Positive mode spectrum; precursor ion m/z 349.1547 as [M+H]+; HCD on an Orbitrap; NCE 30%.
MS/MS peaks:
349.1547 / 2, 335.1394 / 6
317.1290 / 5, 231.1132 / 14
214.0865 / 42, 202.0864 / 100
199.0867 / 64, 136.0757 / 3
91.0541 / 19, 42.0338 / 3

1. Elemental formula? C21H20N2O3
2. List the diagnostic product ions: 91.0541 = benzyl/tropylium
3. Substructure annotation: ester, amide, methoxy, benzene ring, indole
4. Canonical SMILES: COC(=O)c1ccc2[nH]c3c(c2c1)CCN(C(=O)Cc1ccccc1)C3
